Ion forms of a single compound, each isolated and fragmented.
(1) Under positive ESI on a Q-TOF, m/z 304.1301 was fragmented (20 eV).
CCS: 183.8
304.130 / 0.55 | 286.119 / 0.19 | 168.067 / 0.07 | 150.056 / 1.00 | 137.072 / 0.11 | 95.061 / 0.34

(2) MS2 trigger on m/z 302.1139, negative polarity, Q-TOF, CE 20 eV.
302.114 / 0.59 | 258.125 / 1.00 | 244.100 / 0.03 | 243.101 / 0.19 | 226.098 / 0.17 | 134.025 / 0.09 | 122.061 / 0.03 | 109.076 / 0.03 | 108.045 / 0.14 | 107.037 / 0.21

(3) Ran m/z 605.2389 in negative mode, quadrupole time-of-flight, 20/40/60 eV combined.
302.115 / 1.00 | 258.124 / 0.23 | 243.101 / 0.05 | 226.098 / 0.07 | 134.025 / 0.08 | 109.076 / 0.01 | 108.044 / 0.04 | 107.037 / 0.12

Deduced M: 303.1228 from 304.1301 as [M+H]+; 303.1212 from 302.1139 as [M-H]-; 303.1231 from 605.2389 as [2M-H]-.
Question: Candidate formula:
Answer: C15H17N3O4
Question: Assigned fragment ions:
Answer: from the [2M-H]- precursor, 302.115 C15H16N3O4-; 258.124 C14H16N3O2-; 226.098 C13H12N3O-; 134.025 C7H4NO2-; 108.044 C6H6NO-
Question: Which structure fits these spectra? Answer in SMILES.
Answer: COc1cc(C(=O)O)ccc1NC(=O)CCc1cnn(C)c1
